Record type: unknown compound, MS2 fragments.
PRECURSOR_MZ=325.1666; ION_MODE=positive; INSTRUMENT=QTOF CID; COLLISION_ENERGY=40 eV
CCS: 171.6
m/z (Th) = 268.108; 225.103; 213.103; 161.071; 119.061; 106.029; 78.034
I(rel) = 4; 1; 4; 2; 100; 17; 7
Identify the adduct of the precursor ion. [M+H]+. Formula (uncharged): C18H20N4O2. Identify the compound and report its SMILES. c1cc(CNC(=O)NCC=C)ccc1N(C)C(=O)c1ccncc1.
